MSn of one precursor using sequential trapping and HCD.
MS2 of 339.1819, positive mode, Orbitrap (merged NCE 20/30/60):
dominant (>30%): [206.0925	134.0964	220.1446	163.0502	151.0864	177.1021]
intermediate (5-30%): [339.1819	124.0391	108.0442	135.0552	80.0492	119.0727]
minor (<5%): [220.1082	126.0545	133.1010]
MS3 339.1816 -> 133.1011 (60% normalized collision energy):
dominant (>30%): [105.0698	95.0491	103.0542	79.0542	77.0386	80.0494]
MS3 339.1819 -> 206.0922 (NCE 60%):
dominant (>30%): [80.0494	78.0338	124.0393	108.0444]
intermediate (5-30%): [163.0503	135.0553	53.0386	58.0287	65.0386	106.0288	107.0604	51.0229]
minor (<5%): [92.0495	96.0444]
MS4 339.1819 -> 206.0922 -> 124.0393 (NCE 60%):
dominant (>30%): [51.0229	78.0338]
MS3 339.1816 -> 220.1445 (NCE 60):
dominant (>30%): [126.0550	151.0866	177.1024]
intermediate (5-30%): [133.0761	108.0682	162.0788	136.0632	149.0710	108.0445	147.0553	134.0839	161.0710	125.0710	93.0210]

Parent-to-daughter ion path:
C19H23N4O2+ -(C9H10N4O2)-> C10H13+
C19H23N4O2+ -(C9H11N)-> C10H12N3O2+
Question: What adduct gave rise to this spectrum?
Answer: [M+H]+
Question: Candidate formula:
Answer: C19H22N4O2
Question: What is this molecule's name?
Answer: N-methyl-5-(4-methyl-2-phenylpiperazine-1-carbonyl)pyridine-2-carboxamide
Question: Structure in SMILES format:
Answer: CNC(=O)c1ccc(C(=O)N2CCN(C)CC2c2ccccc2)cn1
